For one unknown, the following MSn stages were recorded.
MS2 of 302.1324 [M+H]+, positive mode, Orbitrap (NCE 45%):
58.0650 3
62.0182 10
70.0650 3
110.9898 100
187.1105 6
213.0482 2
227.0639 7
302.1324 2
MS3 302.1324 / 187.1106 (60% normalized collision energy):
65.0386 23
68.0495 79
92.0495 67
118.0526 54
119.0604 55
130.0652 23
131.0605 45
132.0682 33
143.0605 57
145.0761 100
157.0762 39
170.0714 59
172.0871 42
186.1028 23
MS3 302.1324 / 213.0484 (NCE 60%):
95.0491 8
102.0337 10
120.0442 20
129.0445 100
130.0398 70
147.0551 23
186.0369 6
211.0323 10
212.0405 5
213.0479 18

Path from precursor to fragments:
C16H20N3OS+, minus C5H7OS gives C11H13N3+
C16H20N3OS+, minus C4H11NO gives C12H9N2S+
Q: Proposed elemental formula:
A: C16H19N3OS
Q: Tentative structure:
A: CN1CCN(c2ccccc2NC(=O)c2cccs2)CC1
